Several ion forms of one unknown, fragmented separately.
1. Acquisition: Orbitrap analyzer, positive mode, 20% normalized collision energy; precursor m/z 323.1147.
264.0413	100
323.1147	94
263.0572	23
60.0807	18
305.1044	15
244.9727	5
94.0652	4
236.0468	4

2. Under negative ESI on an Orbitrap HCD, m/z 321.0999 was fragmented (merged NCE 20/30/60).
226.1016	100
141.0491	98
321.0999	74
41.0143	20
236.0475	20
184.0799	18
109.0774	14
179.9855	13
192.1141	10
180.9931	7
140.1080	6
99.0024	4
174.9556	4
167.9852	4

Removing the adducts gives 322.1074 from 323.1147 as [M+H]+; 322.1072 from 321.0999 as [M-H]-.
Proposed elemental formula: C12H17F3N4OS. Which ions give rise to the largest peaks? from the [M+H]+ precursor, 305.1044 C12H16F3N4S+, 264.0413 C9H9F3N3OS+, 263.0572 C9H10F3N4S+, 94.0652 C6H8N+, 60.0807 C3H10N+. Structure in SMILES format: CCCNC(=O)C1CCCN(c2nc(C(F)(F)F)ns2)C1.
